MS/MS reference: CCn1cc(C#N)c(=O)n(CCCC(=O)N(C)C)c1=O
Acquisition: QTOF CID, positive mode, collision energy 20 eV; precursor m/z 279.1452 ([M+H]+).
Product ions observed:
mzs = { 114.092, 206.093, 234.089, 279.145, 72.044 };
intensities = { 100, 59, 47, 26, 2 };
